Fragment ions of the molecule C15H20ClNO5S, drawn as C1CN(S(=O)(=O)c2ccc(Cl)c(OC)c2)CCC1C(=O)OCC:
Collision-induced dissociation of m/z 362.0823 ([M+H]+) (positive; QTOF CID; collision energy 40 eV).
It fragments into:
204.9726 100 C7H6ClO3S+
141.0108 58 C7H6ClO+
157.0056 40
77.0385 15 C6H5+
169.0169 14
82.0651 13 C5H8N+
125.9868 10
110.9995 9 C6H4Cl+
233.9990 4 C8H9ClNO3S+
113.0160 4 C6H6Cl+
CCS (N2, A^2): 178.3
